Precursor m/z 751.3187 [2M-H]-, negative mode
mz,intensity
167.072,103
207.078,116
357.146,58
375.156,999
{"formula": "C19H24N2O6", "smiles": "COc1cc(NC(=O)CC2(C(=O)O)CCCCC2)ccc1N1CCOC1=O", "instrument": "Bruker timsTOF Pro 2", "collision_energy": "40 eV", "ccs": "265.1"}
